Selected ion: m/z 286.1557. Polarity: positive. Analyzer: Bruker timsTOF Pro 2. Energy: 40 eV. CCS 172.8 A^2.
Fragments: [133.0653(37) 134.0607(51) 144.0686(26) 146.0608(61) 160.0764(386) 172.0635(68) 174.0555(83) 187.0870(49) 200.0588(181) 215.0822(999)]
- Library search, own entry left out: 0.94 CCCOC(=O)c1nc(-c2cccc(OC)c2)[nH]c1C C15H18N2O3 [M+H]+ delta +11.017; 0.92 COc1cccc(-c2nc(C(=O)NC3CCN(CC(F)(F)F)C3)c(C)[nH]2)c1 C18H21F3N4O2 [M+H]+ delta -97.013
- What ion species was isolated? [M+H]+
- What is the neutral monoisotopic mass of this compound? 285.1477
- MolecularFormula: C16H19N3O2
- Top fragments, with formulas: 215.0822 C12H11N2O2+, 200.0588 C11H8N2O2+, 187.0870 C11H11N2O+, 172.0635 C10H8N2O+
- Sum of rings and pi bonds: 9
- Deduced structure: COc1cccc(-c2nc(C(=O)N3CC(C)C3)c(C)[nH]2)c1
